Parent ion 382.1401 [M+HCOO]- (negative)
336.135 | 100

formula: C19H19N3O3
neutral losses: CH2O2 (formic acid from the adduct) to 336.135
rdbe: 12
groups: amide; lactam; benzene ring
smiles: O=C1CCN(C(=O)c2ccc(C(=O)Nc3ccccc3)cc2)CCN1
instrument: Orbitrap ID-X
collision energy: 15% (normalized)
